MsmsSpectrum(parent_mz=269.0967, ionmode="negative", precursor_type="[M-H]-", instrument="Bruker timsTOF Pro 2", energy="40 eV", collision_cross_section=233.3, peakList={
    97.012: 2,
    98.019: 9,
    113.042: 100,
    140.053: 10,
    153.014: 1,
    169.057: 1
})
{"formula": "C12H18N2O3S", "smiles": "CCC(NC(=O)c1scnc1C(C)(C)C)C(=O)O"}
